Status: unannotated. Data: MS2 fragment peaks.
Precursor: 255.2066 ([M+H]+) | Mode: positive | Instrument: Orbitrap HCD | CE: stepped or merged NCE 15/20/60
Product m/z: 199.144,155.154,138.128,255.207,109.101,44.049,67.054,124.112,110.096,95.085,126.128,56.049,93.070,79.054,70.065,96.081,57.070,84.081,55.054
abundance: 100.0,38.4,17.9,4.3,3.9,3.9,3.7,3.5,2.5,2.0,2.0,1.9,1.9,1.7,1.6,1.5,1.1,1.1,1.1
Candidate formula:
C14H26N2O2
In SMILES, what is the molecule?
CC(C)(C)OC(=O)N1CCC2(CCCNC2)CC1
